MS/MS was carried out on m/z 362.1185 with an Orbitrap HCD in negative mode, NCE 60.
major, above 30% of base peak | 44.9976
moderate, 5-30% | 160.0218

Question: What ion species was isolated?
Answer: [M+HCOO]-
Question: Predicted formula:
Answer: C16H19N3O2S
Question: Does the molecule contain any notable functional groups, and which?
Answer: urea, pyridine, thiophene
Question: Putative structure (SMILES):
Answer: O=C(NCc1ccnc(-c2cccs2)c1)NC1CCOCC1
